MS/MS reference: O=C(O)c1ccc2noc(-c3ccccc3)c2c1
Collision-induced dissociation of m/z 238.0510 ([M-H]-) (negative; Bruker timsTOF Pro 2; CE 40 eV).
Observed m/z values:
164.051 [6] C12H6N-;
165.059 [36] C12H7N-;
192.046 [9] C13H6NO-;
193.054 [100] C13H7NO-
CCS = 157.3
